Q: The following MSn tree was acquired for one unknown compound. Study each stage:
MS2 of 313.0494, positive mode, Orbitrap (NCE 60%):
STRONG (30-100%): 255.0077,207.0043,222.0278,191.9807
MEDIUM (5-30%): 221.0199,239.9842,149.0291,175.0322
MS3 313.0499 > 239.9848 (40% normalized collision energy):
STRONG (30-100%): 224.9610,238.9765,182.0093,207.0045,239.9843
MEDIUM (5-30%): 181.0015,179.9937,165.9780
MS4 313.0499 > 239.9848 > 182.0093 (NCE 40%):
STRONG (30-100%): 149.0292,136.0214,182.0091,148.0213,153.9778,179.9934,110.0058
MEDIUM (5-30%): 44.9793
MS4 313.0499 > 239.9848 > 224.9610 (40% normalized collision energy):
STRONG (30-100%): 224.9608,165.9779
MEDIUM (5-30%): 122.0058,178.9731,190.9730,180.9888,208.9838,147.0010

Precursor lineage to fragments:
C13H17N2OS3+ -(C4H9O)-> C9H8N2S3+ -(CH3)-> C8H5N2S3+
Q: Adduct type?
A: [M+H]+
Q: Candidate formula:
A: C13H16N2OS3
Q: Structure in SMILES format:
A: CSc1nc(SC)c2c3c(sc2n1)COC(C)(C)C3
